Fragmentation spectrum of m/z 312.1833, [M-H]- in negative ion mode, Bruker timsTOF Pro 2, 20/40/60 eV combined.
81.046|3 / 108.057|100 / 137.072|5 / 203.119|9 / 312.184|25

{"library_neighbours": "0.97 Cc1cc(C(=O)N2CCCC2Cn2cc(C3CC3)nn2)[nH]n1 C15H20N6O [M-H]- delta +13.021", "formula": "C17H23N5O", "precursor_ion": "C17H22N5O-", "rdbe": "9", "smiles": "Cc1cc(C)c(C(=O)N2CCCC2Cn2cc(C3CC3)nn2)[nH]1"}
